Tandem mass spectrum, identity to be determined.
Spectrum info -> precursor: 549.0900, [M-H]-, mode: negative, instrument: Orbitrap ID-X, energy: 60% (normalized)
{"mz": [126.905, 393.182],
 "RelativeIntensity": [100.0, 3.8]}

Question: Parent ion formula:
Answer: C25H22IN6O-
Question: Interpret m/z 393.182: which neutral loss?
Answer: CHIO
Question: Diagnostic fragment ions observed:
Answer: 126.905 = iodide
Question: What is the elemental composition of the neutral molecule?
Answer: C25H23IN6O
Question: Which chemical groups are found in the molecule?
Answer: phenol, tertiary amine, aniline nitrogen, benzene ring, piperazine, imidazole
Question: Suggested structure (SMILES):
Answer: CN1CCN(c2ccc3nc(-c4ccc5nc(-c6ccc(O)c(I)c6)[nH]c5c4)[nH]c3c2)CC1
